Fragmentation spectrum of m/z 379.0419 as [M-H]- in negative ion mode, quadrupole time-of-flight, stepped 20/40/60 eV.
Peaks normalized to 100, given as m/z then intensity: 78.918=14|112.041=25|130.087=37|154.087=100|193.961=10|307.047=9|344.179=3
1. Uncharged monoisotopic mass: 380.0484
2. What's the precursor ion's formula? C15H16BrN4O3-
3. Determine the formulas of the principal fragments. 130.087 C6H12NO2-; 112.041 C5H6NO2-; 78.918 Br-
4. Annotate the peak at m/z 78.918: Br-
5. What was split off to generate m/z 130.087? C9H4BrN3O
6. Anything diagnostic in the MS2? 78.918 = bromide
7. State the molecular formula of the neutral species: C15H17BrN4O3
8. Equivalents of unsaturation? 9
9. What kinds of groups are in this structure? carboxylic acid; amide; benzene ring; aryl bromide
10. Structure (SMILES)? CC(C)N(CCC(=O)O)C(=O)c1cn(-c2ccccc2Br)nn1
